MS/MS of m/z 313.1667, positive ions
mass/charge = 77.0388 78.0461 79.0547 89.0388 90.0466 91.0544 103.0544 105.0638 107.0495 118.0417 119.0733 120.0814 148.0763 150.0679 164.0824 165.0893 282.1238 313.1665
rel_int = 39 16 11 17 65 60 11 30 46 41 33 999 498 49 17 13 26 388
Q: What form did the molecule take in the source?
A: [M+H]+
Q: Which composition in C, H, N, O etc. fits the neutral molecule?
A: C17H20N4O2
Q: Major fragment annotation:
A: 150.0679 C7H8N3O+; 148.0763 C9H10NO+; 120.0814 C8H10N+; 91.0544 C7H7+; 90.0466 C7H6+
Q: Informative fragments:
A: 91.0544 = benzyl/tropylium; 77.0388 = phenyl
Q: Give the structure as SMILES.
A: c1cc(OC)nc(N(Cc2ccc(C(=O)NC)cc2)C2CC2)n1
Q: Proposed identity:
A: 4-{[cyclopropyl(4-methoxypyrimidin-2-yl)amino]methyl}-N-methylbenzamide
Q: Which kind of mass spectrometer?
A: Bruker timsTOF Pro 2
Q: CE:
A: stepped 20/40/60 eV
Q: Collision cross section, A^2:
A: 179.6
